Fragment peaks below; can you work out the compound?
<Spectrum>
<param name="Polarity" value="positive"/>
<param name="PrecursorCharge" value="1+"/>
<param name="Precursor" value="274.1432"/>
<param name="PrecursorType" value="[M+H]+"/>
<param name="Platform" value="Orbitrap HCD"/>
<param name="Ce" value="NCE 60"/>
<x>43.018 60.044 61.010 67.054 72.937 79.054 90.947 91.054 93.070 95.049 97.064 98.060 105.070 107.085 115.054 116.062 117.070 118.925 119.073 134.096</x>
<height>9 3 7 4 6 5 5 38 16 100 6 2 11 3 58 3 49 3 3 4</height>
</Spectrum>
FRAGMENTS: 117.070 C9H9+; 115.054 C9H7+; 105.070 C8H9+; 97.064 C6H9O+; 95.049 C6H7O+; 93.070 C7H9+; 91.054 C7H7+; 43.018 C2H3O+
DIAGNOSTIC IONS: 91.054 = benzyl/tropylium
FORMULA: C16H19NO3
SMILES: Cc1ccc(CC(=O)NC(CO)c2ccccc2C)o1
